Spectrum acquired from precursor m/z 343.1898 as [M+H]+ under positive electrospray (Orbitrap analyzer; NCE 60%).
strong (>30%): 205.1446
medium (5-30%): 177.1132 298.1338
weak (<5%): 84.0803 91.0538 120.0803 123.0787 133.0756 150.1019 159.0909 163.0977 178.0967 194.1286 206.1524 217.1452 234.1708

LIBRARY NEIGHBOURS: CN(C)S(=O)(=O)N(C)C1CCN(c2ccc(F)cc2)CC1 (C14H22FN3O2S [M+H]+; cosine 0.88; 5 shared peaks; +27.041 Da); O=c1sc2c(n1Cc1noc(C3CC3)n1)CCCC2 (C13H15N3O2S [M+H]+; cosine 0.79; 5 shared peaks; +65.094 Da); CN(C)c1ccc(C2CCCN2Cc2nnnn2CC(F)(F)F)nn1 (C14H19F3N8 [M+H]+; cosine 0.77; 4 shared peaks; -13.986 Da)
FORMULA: C14H26N6O2S
PRECURSOR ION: C14H27N6O2S+
FRAGMENTS: 206.1524 C11H18N4+, 205.1446 C11H17N4+, 177.1132 C9H13N4+
SMILES: S(=O)(=O)(NCCNc1nc(C)cc(N2CCCCC2)n1)N(C)C
